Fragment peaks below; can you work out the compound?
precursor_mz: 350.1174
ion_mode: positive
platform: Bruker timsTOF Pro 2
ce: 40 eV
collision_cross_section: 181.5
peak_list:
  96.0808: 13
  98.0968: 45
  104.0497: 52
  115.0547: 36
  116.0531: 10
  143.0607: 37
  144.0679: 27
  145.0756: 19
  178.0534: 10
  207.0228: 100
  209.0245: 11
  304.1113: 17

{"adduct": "[M+H]+", "formula": "C16H19N3O4S", "smiles": "CC1CCCN(S(=O)(=O)c2cnn(-c3ccccc3)c2)C1C(=O)O"}
